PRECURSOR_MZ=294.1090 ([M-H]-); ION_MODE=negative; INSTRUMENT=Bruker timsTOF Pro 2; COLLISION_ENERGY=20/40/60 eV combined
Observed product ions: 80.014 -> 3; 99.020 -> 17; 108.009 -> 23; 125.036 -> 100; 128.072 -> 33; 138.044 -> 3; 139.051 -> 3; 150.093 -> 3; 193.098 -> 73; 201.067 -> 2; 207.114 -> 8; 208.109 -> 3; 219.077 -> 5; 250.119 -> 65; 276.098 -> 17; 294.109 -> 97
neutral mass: 295.1168
formula: C13H17N3O5
rdbe: 7
groups: carboxylic acid; amide; piperidine; pyrimidine
smiles: Cn1c(=O)ccn(CC(=O)N2CCCCC2C(=O)O)c1=O
name: 1-[2-(3-methyl-2,4-dioxo-1,2,3,4-tetrahydropyrimidin-1-yl)acetyl]piperidine-2-carboxylic acid
